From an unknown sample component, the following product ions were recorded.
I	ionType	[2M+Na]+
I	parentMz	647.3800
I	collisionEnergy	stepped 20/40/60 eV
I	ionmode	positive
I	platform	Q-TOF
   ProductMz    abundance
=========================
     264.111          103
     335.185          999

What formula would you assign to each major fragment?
335.185 C18H24N4NaO+; 264.111 C14H15N3NaO+
Fragment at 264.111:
C14H15N3NaO+
Proposed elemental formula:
C18H24N4O
Double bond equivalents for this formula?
9
Give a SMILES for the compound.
CN(C(=O)NCc1nccn1CCCc1ccccc1)C1CC1
